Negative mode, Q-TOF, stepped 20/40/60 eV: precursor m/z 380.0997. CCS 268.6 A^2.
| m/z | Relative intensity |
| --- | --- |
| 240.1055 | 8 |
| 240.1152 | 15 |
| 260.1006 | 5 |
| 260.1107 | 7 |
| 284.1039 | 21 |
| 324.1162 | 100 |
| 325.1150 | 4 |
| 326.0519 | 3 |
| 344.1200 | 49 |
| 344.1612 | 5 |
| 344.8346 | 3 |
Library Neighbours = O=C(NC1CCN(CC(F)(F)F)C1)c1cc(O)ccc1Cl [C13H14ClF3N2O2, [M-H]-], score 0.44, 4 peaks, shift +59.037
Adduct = [M+Cl]-
Neutral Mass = 345.1300
Formula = C15H18F3N3O3
Neutral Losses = ClH (hydrogen chloride) to 344.1200
Smiles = C(C(=O)NCC1CCCN(c2cccc(C(=O)O)n2)C1)C(F)(F)F
